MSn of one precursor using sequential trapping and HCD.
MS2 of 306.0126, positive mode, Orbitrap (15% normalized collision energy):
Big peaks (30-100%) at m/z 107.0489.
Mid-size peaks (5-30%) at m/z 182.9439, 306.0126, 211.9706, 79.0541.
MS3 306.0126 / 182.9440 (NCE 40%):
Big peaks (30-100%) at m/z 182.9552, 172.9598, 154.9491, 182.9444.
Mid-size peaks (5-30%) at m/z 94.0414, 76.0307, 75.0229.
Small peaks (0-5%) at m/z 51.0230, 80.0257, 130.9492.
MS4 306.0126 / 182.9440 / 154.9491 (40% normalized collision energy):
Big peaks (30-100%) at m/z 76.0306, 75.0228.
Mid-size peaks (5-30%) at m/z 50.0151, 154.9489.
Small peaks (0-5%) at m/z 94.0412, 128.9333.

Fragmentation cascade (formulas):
C14H13BrNO2+, minus C7H9NO gives C7H4BrO+, minus CO gives C6H4Br+
{"adduct": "[M+H-H2O]+", "formula": "C14H14BrNO3", "smiles": "N(CCC(O)c1ccoc1)C(=O)c1cccc(Br)c1"}
